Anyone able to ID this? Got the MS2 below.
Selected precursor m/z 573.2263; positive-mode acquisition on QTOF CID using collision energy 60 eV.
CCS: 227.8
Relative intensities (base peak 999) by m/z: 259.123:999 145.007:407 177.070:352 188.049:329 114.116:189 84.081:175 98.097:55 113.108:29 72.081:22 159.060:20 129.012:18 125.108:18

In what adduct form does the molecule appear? [2M+H]+. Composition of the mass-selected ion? C22H37N8O6S2+. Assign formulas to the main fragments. 145.007 C4H5N2O2S+; 114.116 C6H14N2+; 98.097 C6H12N+; 84.081 C5H10N+. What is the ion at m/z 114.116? C6H14N2+. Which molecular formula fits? C11H18N4O3S. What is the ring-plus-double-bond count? 5. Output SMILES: CC(C)C1C(=O)NCCN1S(=O)(=O)c1cnn(C)c1.
